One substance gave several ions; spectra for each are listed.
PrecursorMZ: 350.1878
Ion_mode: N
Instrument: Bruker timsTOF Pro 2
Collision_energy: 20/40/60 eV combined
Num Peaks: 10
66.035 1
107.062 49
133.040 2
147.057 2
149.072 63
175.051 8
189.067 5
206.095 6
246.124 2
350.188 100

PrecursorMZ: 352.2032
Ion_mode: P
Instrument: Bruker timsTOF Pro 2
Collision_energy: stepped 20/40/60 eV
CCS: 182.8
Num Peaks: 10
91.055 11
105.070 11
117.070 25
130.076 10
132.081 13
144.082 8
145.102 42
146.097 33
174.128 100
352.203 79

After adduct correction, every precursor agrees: 351.1951 from 350.1878 as [M-H]-; 351.1959 from 352.2032 as [M+H]+.
- So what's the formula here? C21H25N3O2
- Which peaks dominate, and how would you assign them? from the [M+H]+ precursor, 174.128 C12H16N+; 146.097 C10H12N+; 145.102 C11H13+; 132.081 C9H10N+; 117.070 C9H9+
- Molecular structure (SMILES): CCC1Cc2ccccc2CN1CC(=O)Nc1cccc(NC(C)=O)c1
